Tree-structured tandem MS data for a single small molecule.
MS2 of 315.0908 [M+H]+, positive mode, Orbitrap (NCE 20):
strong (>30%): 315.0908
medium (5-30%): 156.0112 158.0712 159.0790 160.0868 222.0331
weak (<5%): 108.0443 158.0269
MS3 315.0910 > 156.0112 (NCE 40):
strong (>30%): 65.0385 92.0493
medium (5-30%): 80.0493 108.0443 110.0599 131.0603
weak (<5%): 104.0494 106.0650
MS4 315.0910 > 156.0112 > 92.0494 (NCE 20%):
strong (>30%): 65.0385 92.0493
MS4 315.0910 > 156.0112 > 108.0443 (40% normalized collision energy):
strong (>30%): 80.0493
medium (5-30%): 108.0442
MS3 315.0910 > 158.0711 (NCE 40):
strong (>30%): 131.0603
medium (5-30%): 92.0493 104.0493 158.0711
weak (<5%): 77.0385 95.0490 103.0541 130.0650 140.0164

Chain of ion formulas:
C15H15N4O2S+ -(C9H9N3)-> C6H6NO2S+ -(O2S)-> C6H6N+
C15H15N4O2S+ -(C9H9N3)-> C6H6NO2S+ -(OS)-> C6H6NO+
C15H15N4O2S+ -(C6H7NO2S)-> C9H8N3+
- Give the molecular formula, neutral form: C15H14N4O2S
- In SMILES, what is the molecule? Nc1ccc(S(=O)(=O)Nc2ccnn2-c2ccccc2)cc1
- Name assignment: sulfaphenazole
